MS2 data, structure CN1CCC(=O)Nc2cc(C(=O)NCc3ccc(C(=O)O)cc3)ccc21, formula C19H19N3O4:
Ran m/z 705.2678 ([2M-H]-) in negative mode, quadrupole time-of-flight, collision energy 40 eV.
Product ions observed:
strong (>30%): 352.130 [C19H18N3O4-]
medium (5-30%): 308.140 [C18H18N3O2-]
weak (<5%): 334.119 [C19H16N3O3-]
CCS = 279.0
